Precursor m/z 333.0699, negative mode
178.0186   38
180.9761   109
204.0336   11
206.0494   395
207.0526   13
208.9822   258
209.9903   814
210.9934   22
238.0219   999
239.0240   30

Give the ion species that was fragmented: [M-H]-. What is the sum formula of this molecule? C14H15ClN6S. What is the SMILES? CCn1c(SCCc2c[nH]nn2)nnc1-c1cccc(Cl)c1. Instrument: Bruker timsTOF Pro 2. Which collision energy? 40 eV. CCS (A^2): 175.0.
